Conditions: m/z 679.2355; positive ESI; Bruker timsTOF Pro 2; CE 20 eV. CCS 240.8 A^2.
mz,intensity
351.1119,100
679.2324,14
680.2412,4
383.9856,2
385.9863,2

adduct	[2M+Na]+
formula	C18H17FN2O3
